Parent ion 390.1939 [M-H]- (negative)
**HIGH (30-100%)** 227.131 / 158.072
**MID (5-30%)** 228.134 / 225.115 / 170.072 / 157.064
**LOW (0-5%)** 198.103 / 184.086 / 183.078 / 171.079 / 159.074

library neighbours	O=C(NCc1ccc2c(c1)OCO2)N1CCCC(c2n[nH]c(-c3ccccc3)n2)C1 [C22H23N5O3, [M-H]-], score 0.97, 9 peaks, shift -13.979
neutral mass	391.2008
formula	C22H25N5O2
smiles	O=C(NCc1cccc(CO)c1)N1CCCC(c2n[nH]c(-c3ccccc3)n2)C1
instrument	Bruker timsTOF Pro 2
collision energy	60 eV
ccs	193.7
